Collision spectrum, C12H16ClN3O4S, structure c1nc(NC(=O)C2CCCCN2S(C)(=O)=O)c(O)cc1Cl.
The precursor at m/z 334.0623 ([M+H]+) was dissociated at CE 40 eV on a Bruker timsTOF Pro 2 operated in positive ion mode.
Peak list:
+ [0-5%]: 83.0733 | ++ [5-30%]: 145.0167 | +++ [30-100%]: 84.0812 162.0586
